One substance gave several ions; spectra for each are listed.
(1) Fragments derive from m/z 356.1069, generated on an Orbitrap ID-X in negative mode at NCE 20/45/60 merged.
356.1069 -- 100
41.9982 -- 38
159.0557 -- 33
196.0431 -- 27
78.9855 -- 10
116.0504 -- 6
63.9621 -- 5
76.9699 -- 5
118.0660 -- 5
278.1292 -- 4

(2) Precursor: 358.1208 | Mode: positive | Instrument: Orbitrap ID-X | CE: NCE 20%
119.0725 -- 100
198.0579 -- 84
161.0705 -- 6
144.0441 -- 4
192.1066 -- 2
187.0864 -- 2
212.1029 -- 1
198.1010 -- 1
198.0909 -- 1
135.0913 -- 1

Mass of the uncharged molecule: 357.1142 from 356.1069 as [M-H]-, 357.1135 from 358.1208 as [M+H]+.
1. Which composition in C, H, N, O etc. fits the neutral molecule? C18H19N3O3S
2. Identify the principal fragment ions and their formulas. from the [M-H]- precursor, 196.0431 C9H10NO2S-; 159.0557 C9H7N2O-; 116.0504 C8H6N-; 78.9855 CH3O2S-; 41.9982 CNO-
3. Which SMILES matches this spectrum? CC(NC(=O)c1cccc(CC#N)c1)c1ccccc1NS(C)(=O)=O
